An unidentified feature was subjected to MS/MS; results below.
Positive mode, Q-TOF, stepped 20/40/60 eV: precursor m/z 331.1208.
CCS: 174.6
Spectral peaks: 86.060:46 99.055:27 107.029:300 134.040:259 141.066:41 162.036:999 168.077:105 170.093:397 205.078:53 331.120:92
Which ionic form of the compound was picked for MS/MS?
[M+H]+
What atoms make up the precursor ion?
C16H16FN4O3+
Composition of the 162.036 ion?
C9H5FNO+
Determine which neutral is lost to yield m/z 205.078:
C5H6N2O2
What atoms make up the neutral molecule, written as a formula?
C16H15FN4O3
2D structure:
Cc1nnc(C2CN(C(=O)c3cc4c(F)cccc4[nH]3)CCO2)o1
